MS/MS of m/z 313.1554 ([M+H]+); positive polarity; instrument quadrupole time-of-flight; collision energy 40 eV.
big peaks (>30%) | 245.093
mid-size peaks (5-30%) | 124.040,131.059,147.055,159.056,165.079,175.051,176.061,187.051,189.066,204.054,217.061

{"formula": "C18H20N2O3", "smiles": "O=c1ccc(-c2ccc3c(c2)OCCCO3)nn1CC1CCC1"}
